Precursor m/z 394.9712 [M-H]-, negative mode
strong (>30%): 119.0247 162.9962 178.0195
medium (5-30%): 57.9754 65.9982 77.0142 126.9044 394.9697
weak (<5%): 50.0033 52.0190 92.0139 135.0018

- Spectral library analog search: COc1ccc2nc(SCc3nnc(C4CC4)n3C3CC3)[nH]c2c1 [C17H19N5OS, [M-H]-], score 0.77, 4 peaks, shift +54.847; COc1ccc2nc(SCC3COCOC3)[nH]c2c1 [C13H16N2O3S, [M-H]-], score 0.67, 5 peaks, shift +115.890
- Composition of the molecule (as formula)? C15H13IN2OS
- Any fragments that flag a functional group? 126.9044 = iodide
- Functional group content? methoxy; thioether; benzene ring; imidazole
- Structure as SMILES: COc1ccc2nc(SCc3cccc(I)c3)[nH]c2c1
- Identify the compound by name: 2-{[(3-IODOPHENYL)METHYL]SULFANYL}-5-METHOXY-1H-1,3-BENZODIAZOLE
- Instrument: Orbitrap ID-X, MSn scans merged into one pseudo-MS2
- Collision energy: merged NCE 20/30/40/60
